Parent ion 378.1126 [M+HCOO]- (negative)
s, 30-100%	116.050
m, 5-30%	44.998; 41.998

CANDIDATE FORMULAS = C14H21F2N3S2 (-0.3 ppm), C16H19N3O3S (-0.9 ppm), C12H23F3NO2PS (+1.4 ppm), C8H21ClFN7O2S (-1.8 ppm), C9H19N9OS2 (-3.0 ppm); 34 CHNOPSFCl formulas within 5 ppm
FORMULA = C16H19N3O3S
SMILES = O=C(NCC1CCCS(=O)(=O)C1)c1ccnn1-c1ccccc1
INSTRUMENT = Orbitrap ID-X
COLLISION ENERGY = NCE 60
